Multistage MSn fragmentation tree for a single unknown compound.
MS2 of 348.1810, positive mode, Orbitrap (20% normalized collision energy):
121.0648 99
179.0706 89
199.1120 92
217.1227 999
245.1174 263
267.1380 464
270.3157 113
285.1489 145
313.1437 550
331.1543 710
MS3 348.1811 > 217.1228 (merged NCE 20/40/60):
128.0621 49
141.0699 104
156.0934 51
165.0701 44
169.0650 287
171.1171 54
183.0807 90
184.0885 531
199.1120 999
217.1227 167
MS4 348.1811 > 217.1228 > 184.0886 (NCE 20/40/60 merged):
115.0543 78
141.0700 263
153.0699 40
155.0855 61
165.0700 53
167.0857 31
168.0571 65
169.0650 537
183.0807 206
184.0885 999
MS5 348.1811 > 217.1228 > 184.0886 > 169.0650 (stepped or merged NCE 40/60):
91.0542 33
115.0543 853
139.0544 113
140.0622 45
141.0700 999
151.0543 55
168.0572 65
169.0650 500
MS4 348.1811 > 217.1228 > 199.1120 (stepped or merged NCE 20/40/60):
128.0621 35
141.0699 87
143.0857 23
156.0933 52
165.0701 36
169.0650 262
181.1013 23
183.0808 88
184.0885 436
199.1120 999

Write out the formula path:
C19H26NO5+ -(C5H9NO3)-> C14H17O2+ -(CH5O)-> C13H12O+ -(CH3)-> C12H9O+
C19H26NO5+ -(C5H9NO3)-> C14H17O2+ -(H2O)-> C14H15O+
What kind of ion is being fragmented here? [M+NH4]+
Give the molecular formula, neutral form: C19H22O5
Top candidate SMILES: CC1=CC(=O)CC2C1(O)CCC(C)C21CC(c2ccoc2)OC1=O
What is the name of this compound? 5'-(furan-3-yl)-4a-hydroxy-4,7-dimethylspiro[5,6,7,8a-tetrahydro-1H-naphthalene-8,3'-oxolane]-2,2'-dione
Literature-reported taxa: Croton schiedeanus
